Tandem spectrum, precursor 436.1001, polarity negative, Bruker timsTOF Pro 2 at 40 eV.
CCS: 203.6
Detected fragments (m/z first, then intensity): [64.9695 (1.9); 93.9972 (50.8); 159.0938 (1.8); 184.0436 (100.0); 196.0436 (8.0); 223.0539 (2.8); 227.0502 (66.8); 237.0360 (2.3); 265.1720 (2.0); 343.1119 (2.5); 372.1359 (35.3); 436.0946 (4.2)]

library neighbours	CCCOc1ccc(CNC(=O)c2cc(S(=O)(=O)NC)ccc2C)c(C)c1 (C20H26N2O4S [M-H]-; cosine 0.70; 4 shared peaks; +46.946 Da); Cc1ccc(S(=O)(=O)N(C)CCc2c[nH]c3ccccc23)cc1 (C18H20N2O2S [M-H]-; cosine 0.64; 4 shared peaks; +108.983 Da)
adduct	[M-H]-
formula	C19H23N3O5S2
precursor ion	C19H22N3O5S2-
smiles	CNS(=O)(=O)c1ccc(C)c(C(=O)N2CCc3c(cccc3S(=O)(=O)NC)C2)c1
name	N-methyl-2-[2-methyl-5-(methylsulfamoyl)benzoyl]-1,2,3,4-tetrahydroisoquinoline-5-sulfonamide
